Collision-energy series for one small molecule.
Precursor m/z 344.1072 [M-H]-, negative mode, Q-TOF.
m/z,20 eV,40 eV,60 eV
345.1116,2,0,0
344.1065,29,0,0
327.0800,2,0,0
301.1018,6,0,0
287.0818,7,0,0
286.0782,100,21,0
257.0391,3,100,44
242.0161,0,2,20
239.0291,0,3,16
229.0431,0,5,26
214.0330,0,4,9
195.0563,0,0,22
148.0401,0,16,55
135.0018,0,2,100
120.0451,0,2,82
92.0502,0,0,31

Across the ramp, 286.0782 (C15H14N2O2S-) is the base peak at the low end and 135.0018 (C6H3N2S-) at the high end.
Peak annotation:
286.0782 C15H14N2O2S-, 257.0391 C13H9N2O2S-, 239.0291 C13H7N2OS-, 229.0431 C12H9N2OS-, 195.0563 C12H7N2O-, 148.0401 C8H6NO2-, 135.0018 C6H3N2S-, 120.0451 C7H6NO-
Provide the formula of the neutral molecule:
C17H19N3O3S
Annotation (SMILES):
CCSc1ccc(C(=O)Nc2ccc(OCC(N)=O)cc2C)cn1
